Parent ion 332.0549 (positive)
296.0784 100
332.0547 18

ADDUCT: [M+H]+
NEUTRAL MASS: 331.0472
CANDIDATE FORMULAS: C14H10ClN5O3 (+1.2 ppm), C10H11F2N7S2 (-2.8 ppm), C10H18ClNO7S (-4.9 ppm), C7H6F5N7O3 (+7.2 ppm), C8H14ClF4NO6 (+9.2 ppm); 90 CHNOPSFCl formulas within 10 ppm
FORMULA: C14H10ClN5O3
FRAGMENTS: 296.0784 C14H10N5O3+
RDBE: 12
SMILES: Cn1nncc1C=C(Cl)c1nc2cc(C(=O)O)ccc2c(=O)[nH]1
INSTRUMENT: Bruker timsTOF Pro 2
COLLISION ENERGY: 20 eV
CCS: 183.8
